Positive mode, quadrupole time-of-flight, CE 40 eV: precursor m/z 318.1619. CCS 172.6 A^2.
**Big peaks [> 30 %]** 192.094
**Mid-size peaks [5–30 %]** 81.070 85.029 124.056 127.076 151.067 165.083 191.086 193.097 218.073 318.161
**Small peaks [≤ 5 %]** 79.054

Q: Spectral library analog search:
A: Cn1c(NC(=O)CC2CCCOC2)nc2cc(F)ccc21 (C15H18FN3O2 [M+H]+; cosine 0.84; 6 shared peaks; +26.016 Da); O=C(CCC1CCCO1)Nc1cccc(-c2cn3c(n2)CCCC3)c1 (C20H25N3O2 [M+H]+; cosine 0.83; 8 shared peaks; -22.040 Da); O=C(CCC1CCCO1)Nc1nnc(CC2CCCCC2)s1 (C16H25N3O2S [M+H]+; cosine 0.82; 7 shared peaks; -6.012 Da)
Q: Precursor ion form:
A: [M+H]+
Q: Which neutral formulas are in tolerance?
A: C12H23F4N3S (-0.8 ppm), C17H20FN3O2 (+2.1 ppm), C12H21ClFN7 (+4.8 ppm); 29 CHNOPSFCl formulas within 10 ppm
Q: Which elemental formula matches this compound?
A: C17H20FN3O2
Q: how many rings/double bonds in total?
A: 9
Q: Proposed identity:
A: N-[4-(4-fluorophenyl)-1-methyl-1H-imidazol-5-yl]-3-(oxolan-2-yl)propanamide
Q: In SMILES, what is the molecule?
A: n1cn(C)c(NC(=O)CCC2CCCO2)c1-c1ccc(F)cc1
